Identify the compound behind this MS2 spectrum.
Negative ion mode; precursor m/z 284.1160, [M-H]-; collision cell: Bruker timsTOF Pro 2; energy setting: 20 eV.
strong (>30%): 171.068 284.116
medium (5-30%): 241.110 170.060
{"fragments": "241.110 C13H13N4O-; 171.068 C9H7N4-", "formula": "C14H15N5O2", "name": "2-methyl-2-[3-(7-methyl-1H-1,3-benzodiazol-5-yl)-1,2,4-oxadiazol-5-yl]propanamide", "smiles": "O=C(N)C(C)(C)c1nc(-c2cc(C)c3[nH]cnc3c2)no1"}
